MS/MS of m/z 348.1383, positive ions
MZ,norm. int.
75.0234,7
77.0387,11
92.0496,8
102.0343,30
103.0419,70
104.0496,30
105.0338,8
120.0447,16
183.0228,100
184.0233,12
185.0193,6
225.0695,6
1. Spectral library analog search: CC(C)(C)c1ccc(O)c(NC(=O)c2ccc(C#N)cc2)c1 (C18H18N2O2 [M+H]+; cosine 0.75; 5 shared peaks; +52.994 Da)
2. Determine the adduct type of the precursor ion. [M+H]+
3. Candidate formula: C17H21N3O3S
4. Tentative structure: CCN(C(=O)c1cccc(S(=O)(=O)NC(C)C)c1)c1ccncc1
5. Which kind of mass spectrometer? Bruker timsTOF Pro 2
6. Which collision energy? 60 eV
7. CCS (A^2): 182.5
